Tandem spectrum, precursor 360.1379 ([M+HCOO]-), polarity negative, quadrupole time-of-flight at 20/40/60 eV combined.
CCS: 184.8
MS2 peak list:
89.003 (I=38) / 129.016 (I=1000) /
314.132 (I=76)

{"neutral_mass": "315.1394", "formula": "C14H19F2N3O3", "fragments": "314.132 C14H18F2N3O3-, 129.016 C6H3F2O-, 89.003 C6HO-", "rdbe": "6", "groups": "amide; urea; benzene ring; aryl fluoride", "smiles": "c1cc(F)c(F)cc1OCCNC(=O)NCC(C)(C)C(N)=O"}
